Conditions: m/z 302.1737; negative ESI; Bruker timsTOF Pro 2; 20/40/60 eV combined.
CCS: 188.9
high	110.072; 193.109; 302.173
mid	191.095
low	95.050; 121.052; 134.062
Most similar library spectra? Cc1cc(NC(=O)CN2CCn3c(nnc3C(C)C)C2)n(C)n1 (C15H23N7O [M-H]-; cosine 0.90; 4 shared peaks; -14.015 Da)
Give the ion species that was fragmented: [M-H]-
Theoretical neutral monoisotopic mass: 303.1808
What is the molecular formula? C14H21N7O
Assign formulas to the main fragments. 193.109 C9H13N4O-, 191.095 C9H11N4O-, 121.052 C5H5N4-, 110.072 C5H8N3-
Elucidated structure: CCc1nnc2n1CCN(CC(=O)Nc1cc(C)nn1C)C2
